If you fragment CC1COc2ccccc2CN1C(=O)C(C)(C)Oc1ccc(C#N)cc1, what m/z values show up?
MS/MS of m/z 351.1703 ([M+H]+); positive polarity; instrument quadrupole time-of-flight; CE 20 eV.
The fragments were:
{[126.092] 9; [133.066] 2; [162.092] 100; [204.139] 44; [232.134] 7; [245.129] 3}
